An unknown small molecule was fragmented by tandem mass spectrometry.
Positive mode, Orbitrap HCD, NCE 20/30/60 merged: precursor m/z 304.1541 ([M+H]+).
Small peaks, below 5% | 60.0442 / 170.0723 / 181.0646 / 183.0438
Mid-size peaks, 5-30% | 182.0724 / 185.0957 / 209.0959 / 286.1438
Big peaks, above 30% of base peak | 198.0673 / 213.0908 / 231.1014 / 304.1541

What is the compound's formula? C17H21NO4. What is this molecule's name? Galanthamine N-Oxide. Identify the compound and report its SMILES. COc1ccc2c3c1OC1CC(O)C=CC31CC[N+](C)([O-])C2. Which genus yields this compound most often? Lycoris.
